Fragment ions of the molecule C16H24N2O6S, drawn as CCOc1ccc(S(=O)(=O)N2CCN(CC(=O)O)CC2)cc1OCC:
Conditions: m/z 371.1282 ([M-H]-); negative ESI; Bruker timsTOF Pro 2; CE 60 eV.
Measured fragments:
77.9666; 7 <NO2S-> | 95.0138; 6 <C5H3O2-> | 107.0146; 35 | 108.0225; 73 | 122.0252; 6 | 123.0088; 100 | 135.0326; 9 | 136.0531; 92 <C8H8O2-> | 152.0482; 46 | 165.0918; 4 <C10H13O2-> | 170.9762; 11 | 171.9839; 20 | 198.9946; 11 | 200.0022; 7 | 200.0148; 32 | 228.0342; 6 <C9H10NO4S->.
CCS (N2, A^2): 178.6
